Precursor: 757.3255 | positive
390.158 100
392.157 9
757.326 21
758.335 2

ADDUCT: [2M+Na]+
FORMULA: C16H25N5O3S
INSTRUMENT: Bruker timsTOF Pro 2
COLLISION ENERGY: 20 eV
CCS: 262.8
